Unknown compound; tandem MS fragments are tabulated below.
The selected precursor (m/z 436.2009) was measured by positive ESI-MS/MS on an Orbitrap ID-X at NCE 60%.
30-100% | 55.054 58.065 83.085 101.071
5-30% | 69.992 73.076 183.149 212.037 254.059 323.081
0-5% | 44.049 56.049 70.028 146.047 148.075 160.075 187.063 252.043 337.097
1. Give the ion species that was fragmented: [M+H]+
2. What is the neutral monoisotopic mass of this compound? 435.1940
3. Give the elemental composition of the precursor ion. C20H30N5O4S+
4. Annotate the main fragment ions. 254.059 C10H12N3O3S+, 101.071 C4H9N2O+, 83.085 C6H11+, 58.065 C3H8N+, 55.054 C4H7+
5. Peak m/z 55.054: C4H7+
6. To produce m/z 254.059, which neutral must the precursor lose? C10H18N2O
7. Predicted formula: C20H29N5O4S
8. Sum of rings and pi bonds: 9
9. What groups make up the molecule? amide, tertiary amine, sulfonamide, benzene ring
10. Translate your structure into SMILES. C1CCCC(N(C)CCNC(=O)c2nnc(-c3ccc(S(=O)(=O)N(C)C)cc3)o2)C1
11. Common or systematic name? N-{2-[CYCLOHEXYL(METHYL)AMINO]ETHYL}-5-[4-(DIMETHYLSULFAMOYL)PHENYL]-1,3,4-OXADIAZOLE-2-CARBOXAMIDE
